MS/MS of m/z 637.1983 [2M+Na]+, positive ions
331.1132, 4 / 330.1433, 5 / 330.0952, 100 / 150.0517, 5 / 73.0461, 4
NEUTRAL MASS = 307.1056
FORMULA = C15H17NO6
SMILES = O=C(O)CC1COCCN1C(=O)Cc1ccc2c(c1)OCO2
INSTRUMENT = Bruker timsTOF Pro 2
COLLISION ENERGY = 40 eV
